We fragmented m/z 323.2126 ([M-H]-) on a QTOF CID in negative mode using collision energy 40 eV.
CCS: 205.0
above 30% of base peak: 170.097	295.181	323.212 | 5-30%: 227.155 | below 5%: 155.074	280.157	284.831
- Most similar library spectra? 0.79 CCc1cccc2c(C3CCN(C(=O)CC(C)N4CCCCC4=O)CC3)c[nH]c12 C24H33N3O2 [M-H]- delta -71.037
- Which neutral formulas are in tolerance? C21H28N2O (-0.9 ppm), C18H29FN2O2 (-4.4 ppm), C11H29FN8S (-6.5 ppm), C20H33ClO (-6.5 ppm), C16H34FO3P (-9.5 ppm); 16 CHNOPSFCl formulas within 10 ppm
- Composition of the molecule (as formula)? C21H28N2O
- Formula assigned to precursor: C21H27N2O-
- Peak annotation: 295.181 C19H23N2O-, 227.155 C15H19N2-, 170.097 C12H12N-
- Which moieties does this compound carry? amide, benzene ring, indole, piperidine
- Resolved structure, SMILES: CCc1cccc2c(C3CCN(C(=O)CC4CCC4)CC3)c[nH]c12
